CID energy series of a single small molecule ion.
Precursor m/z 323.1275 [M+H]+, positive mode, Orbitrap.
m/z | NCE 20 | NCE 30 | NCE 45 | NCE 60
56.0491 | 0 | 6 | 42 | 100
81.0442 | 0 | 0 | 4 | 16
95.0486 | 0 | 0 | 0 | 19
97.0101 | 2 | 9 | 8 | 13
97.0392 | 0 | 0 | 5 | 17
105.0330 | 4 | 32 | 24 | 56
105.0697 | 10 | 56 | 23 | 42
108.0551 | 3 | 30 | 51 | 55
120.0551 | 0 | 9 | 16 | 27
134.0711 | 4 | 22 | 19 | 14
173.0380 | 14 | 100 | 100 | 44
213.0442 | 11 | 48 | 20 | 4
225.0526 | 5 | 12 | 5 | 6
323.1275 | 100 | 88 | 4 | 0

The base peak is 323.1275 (C13H19N6O2S+) when the collision energy is low and 56.0491 (C3H6N+) when it is high.
Formula: C13H18N6O2S
Smiles: c1(S(=O)(=O)NC2CN(c3cnccn3)C2)c(C)nn(C)c1C
